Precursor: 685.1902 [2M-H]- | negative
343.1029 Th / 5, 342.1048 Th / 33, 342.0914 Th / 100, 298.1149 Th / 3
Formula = C17H17N3O3S
Instrument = Bruker timsTOF Pro 2
Collision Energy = 20 eV
Ccs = 266.1
